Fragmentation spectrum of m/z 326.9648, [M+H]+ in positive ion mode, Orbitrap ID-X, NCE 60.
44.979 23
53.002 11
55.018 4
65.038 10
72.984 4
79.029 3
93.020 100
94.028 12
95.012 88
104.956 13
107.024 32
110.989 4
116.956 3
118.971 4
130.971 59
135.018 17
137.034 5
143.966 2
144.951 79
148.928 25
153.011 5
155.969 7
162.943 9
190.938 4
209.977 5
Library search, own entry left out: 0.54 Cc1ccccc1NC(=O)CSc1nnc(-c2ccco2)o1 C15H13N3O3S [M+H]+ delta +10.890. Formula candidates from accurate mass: C11H9Cl2FO4S (-2.3 ppm), C12H7ClN2O3S2 (-3.5 ppm), C11H6Cl2F2O5 (+4.6 ppm); 41 CHNOPSFCl formulas within 5 ppm. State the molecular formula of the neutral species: C12H7ClN2O3S2. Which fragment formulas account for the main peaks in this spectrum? 162.943 C5H4ClS2+, 153.011 C6H5N2OS+, 144.951 C5H2ClOS+, 137.034 C6H5N2O2+, 135.018 C6H3N2O2+, 130.971 C5H4ClS+, 107.024 C5H3N2O+, 44.979 CHS+. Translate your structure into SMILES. O=C(CSc1nnc(-c2ccco2)o1)c1ccc(Cl)s1.
